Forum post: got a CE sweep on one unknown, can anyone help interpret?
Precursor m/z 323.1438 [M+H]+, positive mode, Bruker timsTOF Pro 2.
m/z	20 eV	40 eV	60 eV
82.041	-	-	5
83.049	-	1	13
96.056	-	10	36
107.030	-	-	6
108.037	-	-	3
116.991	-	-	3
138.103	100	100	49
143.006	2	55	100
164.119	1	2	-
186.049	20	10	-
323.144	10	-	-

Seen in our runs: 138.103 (C7H12N3+) tops the low-energy scan, 143.006 (C7H5ClF+) tops the high-energy scan.
1. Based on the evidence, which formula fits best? C16H20ClFN4
2. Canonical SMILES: CC(NCc1c(F)cccc1Cl)c1nnc2n1CCCCC2
